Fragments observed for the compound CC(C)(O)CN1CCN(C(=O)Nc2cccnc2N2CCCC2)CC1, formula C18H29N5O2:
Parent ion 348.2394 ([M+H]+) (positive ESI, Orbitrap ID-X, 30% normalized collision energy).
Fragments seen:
low (≤ 5 %): m/z 171.0765 141.1388 187.0502 148.1123
mid (5–30 %): m/z 159.1493 91.0542
high (> 30 %): m/z 190.0975
